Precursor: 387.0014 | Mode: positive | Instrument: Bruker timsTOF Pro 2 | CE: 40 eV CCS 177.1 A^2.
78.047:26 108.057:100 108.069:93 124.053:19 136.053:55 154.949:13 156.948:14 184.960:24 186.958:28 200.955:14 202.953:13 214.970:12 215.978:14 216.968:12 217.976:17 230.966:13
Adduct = [M+H]+
Formula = C14H15BrN2O4S
Fragments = 215.978 C8H9BrO2+; 214.970 C8H8BrO2+; 200.955 C7H6BrO2+; 184.960 C7H6BrO+; 154.949 C6H4Br+; 136.053 C8H8O2+; 108.069 C6H8N2+; 108.057 C7H8O+
Name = 4-bromo-2,5-dimethoxy-N-(3-methylpyridin-2-yl)benzene-1-sulfonamide
Smiles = n1cccc(C)c1NS(=O)(=O)c1cc(OC)c(Br)cc1OC
